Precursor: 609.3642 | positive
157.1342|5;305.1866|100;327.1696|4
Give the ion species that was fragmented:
[2M+H]+
State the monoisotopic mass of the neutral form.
304.1787
Which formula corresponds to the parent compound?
C17H24N2O3
Which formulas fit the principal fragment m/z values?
305.1866 C17H25N2O3+; 157.1342 C8H17N2O+
Assigned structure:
CCc1ccc(C(=O)N(C)CC2CCN(C(C)=O)C2)c(O)c1
Instrument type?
Bruker timsTOF Pro 2
Energy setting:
20 eV
Collision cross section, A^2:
238.1
